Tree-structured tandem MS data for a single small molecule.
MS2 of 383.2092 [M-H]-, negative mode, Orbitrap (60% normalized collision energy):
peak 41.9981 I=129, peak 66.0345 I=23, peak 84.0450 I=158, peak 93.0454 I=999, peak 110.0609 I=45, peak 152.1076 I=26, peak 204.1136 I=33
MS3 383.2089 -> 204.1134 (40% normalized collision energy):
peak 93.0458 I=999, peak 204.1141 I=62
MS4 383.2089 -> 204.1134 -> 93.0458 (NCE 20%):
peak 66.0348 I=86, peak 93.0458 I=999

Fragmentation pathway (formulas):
C21H27N4O3- -(C10H13NO2)-> C11H14N3O- -(C6H9NO)-> C5H5N2-
1. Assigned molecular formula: C21H28N4O3
2. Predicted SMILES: O=C(Nc1ccccn1)C1CCN(C(=O)C2CCN(C(=O)C3CC3)CC2)CC1
